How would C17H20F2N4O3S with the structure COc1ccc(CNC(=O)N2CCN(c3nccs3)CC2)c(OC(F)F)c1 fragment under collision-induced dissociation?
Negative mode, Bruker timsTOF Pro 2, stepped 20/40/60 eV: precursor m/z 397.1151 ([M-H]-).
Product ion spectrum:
397.116 98
347.118 441
211.065 25
178.054 37
178.049 39
168.060 999
162.055 25
97.994 341
Collision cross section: 193.3
